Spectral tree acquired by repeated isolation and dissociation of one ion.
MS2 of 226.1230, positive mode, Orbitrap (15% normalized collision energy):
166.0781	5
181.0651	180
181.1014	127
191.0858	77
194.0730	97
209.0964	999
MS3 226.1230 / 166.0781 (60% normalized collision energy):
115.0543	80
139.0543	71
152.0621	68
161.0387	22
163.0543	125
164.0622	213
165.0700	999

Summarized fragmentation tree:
C15H16NO+, minus C2H6NO gives C13H10+
Adduct: [M+H]+
Formula: C15H15NO
Name: OG-L002
Smiles: c1ccc(-c2ccc(C3CC3N)cc2)cc1O
